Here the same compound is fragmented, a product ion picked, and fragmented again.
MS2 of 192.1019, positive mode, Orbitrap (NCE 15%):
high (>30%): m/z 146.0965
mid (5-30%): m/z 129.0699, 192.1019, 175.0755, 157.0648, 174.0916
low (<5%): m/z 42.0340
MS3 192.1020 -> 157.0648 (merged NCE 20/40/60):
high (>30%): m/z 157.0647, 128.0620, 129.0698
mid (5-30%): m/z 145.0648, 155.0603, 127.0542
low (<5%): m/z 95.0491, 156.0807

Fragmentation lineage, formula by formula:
C11H14NO2+ -(H5NO)-> C11H9O+
Give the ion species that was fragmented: [M+H]+. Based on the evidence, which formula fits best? C11H13NO2. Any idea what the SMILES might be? NC1(C(=O)O)CC(c2ccccc2)C1.
